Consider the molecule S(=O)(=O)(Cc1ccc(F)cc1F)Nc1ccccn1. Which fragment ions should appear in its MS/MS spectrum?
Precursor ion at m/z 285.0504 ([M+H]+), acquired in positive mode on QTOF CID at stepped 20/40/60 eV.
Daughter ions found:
intense, 30-100%: [127.036]
moderate, 5-30%: [101.020,201.083,221.089]
faint, 0-5%: [107.029]
CCS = 152.6
